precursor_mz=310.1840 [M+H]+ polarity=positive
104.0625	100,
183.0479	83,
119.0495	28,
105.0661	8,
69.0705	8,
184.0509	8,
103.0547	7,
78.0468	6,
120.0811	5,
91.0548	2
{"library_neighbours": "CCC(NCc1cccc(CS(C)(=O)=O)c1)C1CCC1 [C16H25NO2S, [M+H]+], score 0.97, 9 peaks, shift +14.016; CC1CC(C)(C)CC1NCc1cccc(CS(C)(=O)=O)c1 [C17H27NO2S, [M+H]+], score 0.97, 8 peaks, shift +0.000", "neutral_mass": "309.1763", "formula": "C17H27NO2S", "fragments": "183.0479 C9H11O2S+; 120.0811 C8H10N+; 104.0625 C8H8+; 103.0547 C8H7+; 78.0468 C6H6+; 69.0705 C5H9+", "smiles": "c1(CNC(CCC)C2CCC2)cccc(CS(C)(=O)=O)c1", "instrument": "Bruker timsTOF Pro 2", "collision_energy": "40 eV", "ccs": "174.0"}
